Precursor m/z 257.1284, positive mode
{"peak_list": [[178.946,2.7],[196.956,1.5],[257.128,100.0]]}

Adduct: [M+H]+
Neutral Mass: 256.1212
Formula: C15H16N2O2
Precursor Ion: C15H17N2O2+
Instrument: Orbitrap ID-X
Collision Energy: 15% (normalized)
